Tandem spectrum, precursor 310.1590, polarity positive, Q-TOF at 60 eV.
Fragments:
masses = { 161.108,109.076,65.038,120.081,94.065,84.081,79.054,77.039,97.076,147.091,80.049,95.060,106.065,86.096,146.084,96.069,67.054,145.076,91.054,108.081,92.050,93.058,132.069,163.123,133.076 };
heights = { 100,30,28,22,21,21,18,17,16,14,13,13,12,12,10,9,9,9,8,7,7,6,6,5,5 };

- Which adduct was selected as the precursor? [M+H]+
- Neutral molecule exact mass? 309.1511
- Formula, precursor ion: C15H24N3O2S+
- What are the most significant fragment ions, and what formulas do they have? 161.108 C10H13N2+, 109.076 C6H9N2+, 94.065 C6H8N+, 84.081 C5H10N+, 65.038 C5H5+
- Which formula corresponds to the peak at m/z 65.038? C5H5+
- Seeing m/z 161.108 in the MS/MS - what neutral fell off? C5H11NO2S
- Which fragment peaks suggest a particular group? 84.081 = tetrahydropyridinium (piperidine type)
- Formula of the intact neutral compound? C15H23N3O2S
- Count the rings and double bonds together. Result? 6
- Structural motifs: sulfonamide; piperidine; pyrazole; alkyne
- Elucidated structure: CC#CCCn1nc(C)c(S(=O)(=O)N2CCCCC2)c1C
